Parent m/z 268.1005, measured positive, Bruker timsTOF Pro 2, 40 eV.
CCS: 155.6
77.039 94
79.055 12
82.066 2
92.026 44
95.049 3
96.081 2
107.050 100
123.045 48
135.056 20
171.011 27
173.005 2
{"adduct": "[M+H]+", "formula": "C13H17NO3S", "precursor_ion": "C13H18NO3S+", "fragments": "171.011 C7H7O3S+; 107.050 C7H7O+; 95.049 C6H7O+; 92.026 C6H4O+; 79.055 C6H7+; 77.039 C6H5+", "diagnostic_ions": "77.039 = phenyl", "smiles": "COc1ccc(S(=O)(=O)N2CC=C(C)CC2)cc1", "name": "1-(4-methoxybenzenesulfonyl)-4-methyl-1,2,3,6-tetrahydropyridine"}
